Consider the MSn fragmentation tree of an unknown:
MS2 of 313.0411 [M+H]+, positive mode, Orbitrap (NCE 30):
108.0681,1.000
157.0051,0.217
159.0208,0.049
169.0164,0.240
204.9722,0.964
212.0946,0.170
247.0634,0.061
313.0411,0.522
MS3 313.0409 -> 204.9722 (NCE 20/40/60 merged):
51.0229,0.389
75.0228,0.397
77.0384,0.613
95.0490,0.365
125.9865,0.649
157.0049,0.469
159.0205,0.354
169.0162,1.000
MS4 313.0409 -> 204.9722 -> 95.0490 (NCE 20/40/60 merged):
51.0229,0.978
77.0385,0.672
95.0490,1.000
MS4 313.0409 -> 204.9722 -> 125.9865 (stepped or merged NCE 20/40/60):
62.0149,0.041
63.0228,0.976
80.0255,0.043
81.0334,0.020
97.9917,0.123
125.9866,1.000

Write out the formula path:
C13H14ClN2O3S+ -(C6H8N2)-> C7H6ClO3S+ -(CH3O2S)-> C6H3ClO+
Q: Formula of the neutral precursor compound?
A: C13H13ClN2O3S
Q: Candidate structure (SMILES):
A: COc1cc(S(=O)(=O)Nc2cccc(C)n2)ccc1Cl
Q: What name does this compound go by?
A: 4-chloro-3-methoxy-N-(6-methyl-2-pyridinyl)benzenesulfonamide
